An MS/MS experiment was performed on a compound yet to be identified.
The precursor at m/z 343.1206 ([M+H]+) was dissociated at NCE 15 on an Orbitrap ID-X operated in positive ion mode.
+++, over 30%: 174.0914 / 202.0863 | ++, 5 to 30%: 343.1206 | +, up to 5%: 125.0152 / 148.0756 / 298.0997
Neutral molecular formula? C19H19ClN2O2. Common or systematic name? N-[(2-CHLOROPHENYL)METHYL]-2-(3,3-DIMETHYL-2-OXO-2,3-DIHYDRO-1H-INDOL-1-YL)ACETAMIDE. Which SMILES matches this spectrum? CC1(C)C(=O)N(CC(=O)NCc2ccccc2Cl)c2ccccc21.
